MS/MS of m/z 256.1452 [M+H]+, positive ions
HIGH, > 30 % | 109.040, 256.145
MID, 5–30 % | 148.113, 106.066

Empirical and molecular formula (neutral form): C15H17N3O. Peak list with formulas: 148.113 C10H14N+, 109.040 C5H5N2O+, 106.066 C7H8N+. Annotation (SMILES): Cc1cc(C(=O)N2CCCCc3ccccc32)[nH]n1. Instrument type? Bruker timsTOF Pro 2. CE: 20/40/60 eV combined. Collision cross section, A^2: 154.4.
